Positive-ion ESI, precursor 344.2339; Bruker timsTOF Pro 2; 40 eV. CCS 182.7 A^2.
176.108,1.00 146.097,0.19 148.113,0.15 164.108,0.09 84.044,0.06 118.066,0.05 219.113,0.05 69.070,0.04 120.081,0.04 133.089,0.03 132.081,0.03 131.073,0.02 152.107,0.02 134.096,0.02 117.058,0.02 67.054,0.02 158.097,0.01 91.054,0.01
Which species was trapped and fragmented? [M+H]+. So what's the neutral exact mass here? 343.2260. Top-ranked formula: C20H29N3O2. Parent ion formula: C20H30N3O2+. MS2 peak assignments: 176.108 C11H14NO+, 148.113 C10H14N+, 146.097 C10H12N+. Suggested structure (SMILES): O=C(NCc1ccccc1N1CCOCC1)N(C1CCCC1)C1CC1. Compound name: 3-cyclopentyl-3-cyclopropyl-1-{[2-(morpholin-4-yl)phenyl]methyl}urea.
